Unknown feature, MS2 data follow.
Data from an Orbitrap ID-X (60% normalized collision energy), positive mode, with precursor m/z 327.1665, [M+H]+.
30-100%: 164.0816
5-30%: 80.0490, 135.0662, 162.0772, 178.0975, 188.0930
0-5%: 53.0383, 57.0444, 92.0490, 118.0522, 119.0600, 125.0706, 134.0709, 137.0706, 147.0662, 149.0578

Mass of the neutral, [M+H]+ basis: 327.1665 - 1.0073 = 326.1592 Da
Accurate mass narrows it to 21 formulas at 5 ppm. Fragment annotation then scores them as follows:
C14H22N4O5 +0.6 ppm, 84%
C15H26N4S2 -2.0 ppm, 22%
C15H18N8O -3.5 ppm, 94%
C17H21F3N2O -4.2 ppm, 19%
C15H23FN4OS +4.8 ppm, 84%
No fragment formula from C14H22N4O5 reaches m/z 162.0772, yet C15H18N8O explains it as C7H8N5+.
C15H18N8O was retained as the molecular formula: -3.5 ppm, RDBE 11, best fragment agreement.
Fragment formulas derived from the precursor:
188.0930 C9H10N5+, loss of C6H9N3O
178.0975 C9H12N3O+, loss of C6H7N5
164.0816 C8H10N3O+, loss of C7H9N5
162.0772 C7H8N5+, loss of C8H11N3O
135.0662 C6H7N4+, loss of C9H12N4O
Fragmentation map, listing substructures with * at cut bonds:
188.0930 *C1CN(c2ccc3nnc(C)n3n2)C1
178.0975 *CC(C*)N(C)c1nccn(C)c1=O
135.0662 *c1ccc2nnc(C)n2n1
Answer: C15H18N8O, Cc1nnc2ccc(N3CC(N(C)c4nccn(C)c4=O)C3)nn12
